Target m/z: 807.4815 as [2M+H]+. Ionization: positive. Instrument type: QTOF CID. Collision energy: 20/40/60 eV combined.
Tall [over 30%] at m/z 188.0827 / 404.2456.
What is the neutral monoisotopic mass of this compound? 403.2372
Candidate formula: C24H29N5O
Record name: 2-benzyl-7-{2,5,7-trimethylpyrazolo[1,5-a]pyrimidine-3-carbonyl}-2,7-diazaspiro[4.4]nonane
Output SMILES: Cc1cc(C)n2nc(C)c(C(=O)N3CCC4(CCN(Cc5ccccc5)C4)C3)c2n1
